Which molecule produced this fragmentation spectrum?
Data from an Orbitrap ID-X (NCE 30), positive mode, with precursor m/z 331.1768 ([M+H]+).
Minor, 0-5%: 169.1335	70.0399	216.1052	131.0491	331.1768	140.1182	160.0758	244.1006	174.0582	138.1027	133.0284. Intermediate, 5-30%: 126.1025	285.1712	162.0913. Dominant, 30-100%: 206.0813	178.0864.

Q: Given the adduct [M+H]+, what is the neutral mass? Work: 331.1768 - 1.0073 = 330.1695 Da.
Mass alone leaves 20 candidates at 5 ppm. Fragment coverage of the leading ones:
C17H22N4O3 +1.0 ppm, 96%
C10H22N10OS -1.1 ppm, 87%
C12H23ClN8O +3.6 ppm, 86%
C11H23N8O2P +4.1 ppm, 96%
Rather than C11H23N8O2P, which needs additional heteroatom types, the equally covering C17H22N4O3 is selected (+1.0 ppm, RDBE 9).
Identify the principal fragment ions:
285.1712 C16H21N4O+, loss of formic acid (or H2O + CO) (CH2O2)
206.0813 C11H12NO3+, loss of C6H11N3
178.0864 C10H12NO2+, loss of C7H11N3O
162.0913 C10H12NO+, loss of C7H11N3O2
126.1025 C6H12N3+, loss of C11H11NO3
Fragmentation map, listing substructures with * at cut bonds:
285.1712 *C1c2ccccc2OCCN1Cc1ncnn1CC(C)C
206.0813 *CN1CCOc2ccccc2C1C(=O)O
178.0864 *C(=O)C1c2ccccc2OCCN1*
162.0913 *CN1CCOc2ccccc2C1*
Verdict: CC(C)Cn1ncnc1CN1CCOc2ccccc2C1C(=O)O (formula C17H22N4O3).
